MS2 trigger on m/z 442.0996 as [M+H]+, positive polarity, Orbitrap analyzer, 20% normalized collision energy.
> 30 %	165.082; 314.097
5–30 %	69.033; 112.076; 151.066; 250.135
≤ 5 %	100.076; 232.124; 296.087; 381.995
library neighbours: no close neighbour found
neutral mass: 441.0925
formula: C19H21ClFN3O4S
smiles: CC(C)(Oc1ccc(Cl)cc1)C(=O)NCCN1c2cc(F)ccc2N(C)S1(=O)=O
